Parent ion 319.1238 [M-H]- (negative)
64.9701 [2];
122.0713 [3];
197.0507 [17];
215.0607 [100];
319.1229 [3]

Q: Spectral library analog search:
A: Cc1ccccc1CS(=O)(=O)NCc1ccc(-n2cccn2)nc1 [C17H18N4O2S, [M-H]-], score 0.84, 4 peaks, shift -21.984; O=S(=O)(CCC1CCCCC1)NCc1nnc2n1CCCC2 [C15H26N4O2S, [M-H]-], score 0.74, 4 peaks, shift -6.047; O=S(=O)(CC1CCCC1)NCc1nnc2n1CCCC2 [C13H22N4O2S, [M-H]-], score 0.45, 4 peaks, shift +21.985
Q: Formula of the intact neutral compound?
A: C15H20N4O2S
Q: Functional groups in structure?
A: sulfonamide, benzene ring
Q: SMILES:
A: Cn1c(CNS(=O)(=O)CCc2ccccc2)nnc1C1CC1
Q: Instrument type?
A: Bruker timsTOF Pro 2
Q: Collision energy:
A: stepped 20/40/60 eV
Q: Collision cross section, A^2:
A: 252.9
